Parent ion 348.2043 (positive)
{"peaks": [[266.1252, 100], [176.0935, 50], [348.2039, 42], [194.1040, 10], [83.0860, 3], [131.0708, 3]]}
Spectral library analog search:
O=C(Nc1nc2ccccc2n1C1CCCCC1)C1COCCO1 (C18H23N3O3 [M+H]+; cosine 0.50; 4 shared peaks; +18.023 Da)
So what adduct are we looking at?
[M+H]+
Candidate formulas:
C12H28F3N5OS (+1.0 ppm), C16H30ClN3O3 (-1.6 ppm), C17H25N5O3 (+3.7 ppm), C14H26F5N3O (-7.4 ppm), C14H27ClFN7 (-8.7 ppm); 24 CHNOPSFCl formulas within 10 ppm
Q: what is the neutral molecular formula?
C17H25N5O3
Fragment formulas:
266.1252 C11H16N5O3+; 194.1040 C8H12N5O+; 176.0935 C8H10N5+; 131.0708 C6H11O3+; 83.0860 C6H11+
Give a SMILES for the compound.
CC(OC1CCCCC1)C(=O)OCCCn1cnc2c(N)ncnc21
Common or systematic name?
3-(6-amino-9H-purin-9-yl)propyl 2-(cyclohexyloxy)propanoate
MS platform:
Bruker timsTOF Pro 2
Which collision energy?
20 eV
CCS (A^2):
182.9
